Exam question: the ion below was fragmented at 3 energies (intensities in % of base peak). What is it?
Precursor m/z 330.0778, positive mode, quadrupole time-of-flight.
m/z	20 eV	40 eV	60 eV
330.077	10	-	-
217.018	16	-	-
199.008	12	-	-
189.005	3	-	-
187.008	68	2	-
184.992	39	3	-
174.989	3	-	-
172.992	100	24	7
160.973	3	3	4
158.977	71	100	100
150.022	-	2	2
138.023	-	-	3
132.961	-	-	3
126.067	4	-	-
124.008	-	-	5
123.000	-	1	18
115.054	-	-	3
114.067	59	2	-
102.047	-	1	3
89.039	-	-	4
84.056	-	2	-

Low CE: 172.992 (C8H7Cl2+) most intense. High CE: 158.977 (C7H5Cl2+) most intense.
1. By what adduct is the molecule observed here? [M+H]+
2. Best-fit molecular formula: C14H17Cl2N3O2
3. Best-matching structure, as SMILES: COCCC(NCc1noc(C)n1)c1ccc(Cl)c(Cl)c1
